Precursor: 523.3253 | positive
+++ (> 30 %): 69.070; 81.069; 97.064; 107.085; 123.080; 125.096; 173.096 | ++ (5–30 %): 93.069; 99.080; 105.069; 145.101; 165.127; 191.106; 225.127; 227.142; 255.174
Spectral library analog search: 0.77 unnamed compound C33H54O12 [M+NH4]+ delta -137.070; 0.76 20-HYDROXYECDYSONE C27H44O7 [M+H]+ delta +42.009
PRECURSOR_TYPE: [M+H]+
Neutral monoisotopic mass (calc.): 522.3193
Identify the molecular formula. C29H46O8
Is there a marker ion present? 69.070 = prenyl cation
What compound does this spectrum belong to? 3-O-Acetyl-20-hydroxyecdysone
In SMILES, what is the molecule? CC(=O)OC1CC2C(=O)C=C3C(CCC4(C)C(C(C)(O)C(O)CCC(C)(C)O)CCC34O)C2(C)CC1O
Instrument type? Orbitrap ID-X
CE: NCE 60
